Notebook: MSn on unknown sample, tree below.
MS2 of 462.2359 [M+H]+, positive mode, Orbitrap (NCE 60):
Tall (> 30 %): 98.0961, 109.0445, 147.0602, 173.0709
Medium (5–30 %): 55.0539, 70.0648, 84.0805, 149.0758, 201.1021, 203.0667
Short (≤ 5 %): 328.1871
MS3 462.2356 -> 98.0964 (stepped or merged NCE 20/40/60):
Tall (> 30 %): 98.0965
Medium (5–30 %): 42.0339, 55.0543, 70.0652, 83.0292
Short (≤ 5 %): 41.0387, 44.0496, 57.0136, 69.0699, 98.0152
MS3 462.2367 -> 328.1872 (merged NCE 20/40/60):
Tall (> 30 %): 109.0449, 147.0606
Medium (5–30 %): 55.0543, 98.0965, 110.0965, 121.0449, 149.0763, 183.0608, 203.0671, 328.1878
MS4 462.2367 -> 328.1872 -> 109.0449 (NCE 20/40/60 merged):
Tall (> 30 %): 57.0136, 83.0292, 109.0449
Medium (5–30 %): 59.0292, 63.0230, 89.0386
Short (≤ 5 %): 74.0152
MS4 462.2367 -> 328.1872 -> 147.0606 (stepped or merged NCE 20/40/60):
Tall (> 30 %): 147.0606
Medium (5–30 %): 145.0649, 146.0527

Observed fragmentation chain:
C28H30F2N3O+ -(C22H18F2N2O)-> C6H12N+
C28H30F2N3O+ -(C7H6N2O)-> C21H24F2N+ -(C14H18FN)-> C7H6F+
C28H30F2N3O+ -(C7H6N2O)-> C21H24F2N+ -(C11H16FN)-> C10H8F+
Molecular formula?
C28H29F2N3O
What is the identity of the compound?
pimozide
Proposed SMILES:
O=c1[nH]c2ccccc2n1C1CCN(CCCC(c2ccc(F)cc2)c2ccc(F)cc2)CC1
